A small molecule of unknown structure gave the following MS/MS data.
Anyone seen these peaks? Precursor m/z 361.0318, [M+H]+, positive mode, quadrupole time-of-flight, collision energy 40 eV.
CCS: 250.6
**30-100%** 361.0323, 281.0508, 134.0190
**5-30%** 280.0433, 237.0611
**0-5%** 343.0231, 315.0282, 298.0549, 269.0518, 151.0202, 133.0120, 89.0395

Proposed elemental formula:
C16H12N2O4S2
SMILES:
NS(=O)(=O)c1ccc(-c2csc(-c3cccc(C(=O)O)c3)n2)cc1
